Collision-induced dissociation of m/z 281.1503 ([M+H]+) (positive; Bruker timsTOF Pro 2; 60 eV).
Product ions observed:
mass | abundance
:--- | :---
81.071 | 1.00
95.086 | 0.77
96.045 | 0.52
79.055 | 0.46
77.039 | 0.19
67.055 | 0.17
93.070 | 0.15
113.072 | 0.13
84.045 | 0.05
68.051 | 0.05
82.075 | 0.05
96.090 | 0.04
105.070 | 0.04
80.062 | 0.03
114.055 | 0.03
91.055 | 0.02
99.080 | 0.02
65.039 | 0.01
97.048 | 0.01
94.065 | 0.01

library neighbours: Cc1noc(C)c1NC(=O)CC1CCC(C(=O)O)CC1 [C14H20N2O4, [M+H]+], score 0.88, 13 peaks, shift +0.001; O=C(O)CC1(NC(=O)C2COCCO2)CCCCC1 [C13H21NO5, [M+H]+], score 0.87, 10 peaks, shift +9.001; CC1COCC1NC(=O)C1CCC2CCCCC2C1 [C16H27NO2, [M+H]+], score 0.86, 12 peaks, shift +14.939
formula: C14H20N2O4
smiles: Cc1conc1CNC(=O)CC1CCC(C(=O)O)CC1
